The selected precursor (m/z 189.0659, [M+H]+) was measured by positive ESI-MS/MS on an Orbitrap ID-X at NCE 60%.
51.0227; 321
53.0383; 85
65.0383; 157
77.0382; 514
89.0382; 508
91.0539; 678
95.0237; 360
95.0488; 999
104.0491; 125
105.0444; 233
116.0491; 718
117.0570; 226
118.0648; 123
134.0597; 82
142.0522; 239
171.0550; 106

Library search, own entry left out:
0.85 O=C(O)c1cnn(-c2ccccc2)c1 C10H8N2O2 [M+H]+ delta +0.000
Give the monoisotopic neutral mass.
188.0586
Molecular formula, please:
C10H8N2O2
Report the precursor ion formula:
C10H9N2O2+
Major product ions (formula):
171.0550 C10H7N2O+; 142.0522 C9H6N2+; 95.0237 C4H3N2O+; 77.0382 C6H5+
Which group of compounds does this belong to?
Organoheterocyclic compounds > Azoles
Structure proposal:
O=C(O)c1ccnn1-c1ccccc1
Exam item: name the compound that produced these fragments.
1-phenyl-1H-pyrazole-5-carboxylic acid
